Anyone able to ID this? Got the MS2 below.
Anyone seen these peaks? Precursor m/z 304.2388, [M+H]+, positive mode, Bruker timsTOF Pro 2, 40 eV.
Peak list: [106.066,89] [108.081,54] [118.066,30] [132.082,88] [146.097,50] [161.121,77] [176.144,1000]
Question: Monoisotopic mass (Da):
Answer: 303.2311
Question: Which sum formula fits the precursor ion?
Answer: C18H30N3O+
Question: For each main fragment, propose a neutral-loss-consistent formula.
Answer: 176.144 C12H18N+, 161.121 C11H15N+, 132.082 C9H10N+, 108.081 C7H10N+, 106.066 C7H8N+
Question: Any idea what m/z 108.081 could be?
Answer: C7H10N+
Question: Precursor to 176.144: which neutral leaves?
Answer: C6H12N2O
Question: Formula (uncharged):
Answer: C18H29N3O
Question: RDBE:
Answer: 6
Question: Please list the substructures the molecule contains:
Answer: amide, tertiary amine, aniline nitrogen, benzene ring, piperidine
Question: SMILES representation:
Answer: CC(C)C(C)Nc1ccccc1CN1CCCC(C(N)=O)C1
